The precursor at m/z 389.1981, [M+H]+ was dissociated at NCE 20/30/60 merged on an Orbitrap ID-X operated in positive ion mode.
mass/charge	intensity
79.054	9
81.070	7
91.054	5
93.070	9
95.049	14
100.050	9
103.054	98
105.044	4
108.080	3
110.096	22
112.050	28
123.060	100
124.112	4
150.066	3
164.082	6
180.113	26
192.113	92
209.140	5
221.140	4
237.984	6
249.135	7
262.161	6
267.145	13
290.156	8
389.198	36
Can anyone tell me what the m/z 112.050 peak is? C4H6N3O+. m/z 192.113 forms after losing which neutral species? C10H12FNO2. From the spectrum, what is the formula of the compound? C20H25FN4O3. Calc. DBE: 10. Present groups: amide; benzene ring; pyrrolidine; aryl fluoride. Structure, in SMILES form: Cn1c(C2C(C3CC3)CCN2C(=O)COCCc2cccc(F)c2)n[nH]c1=O.
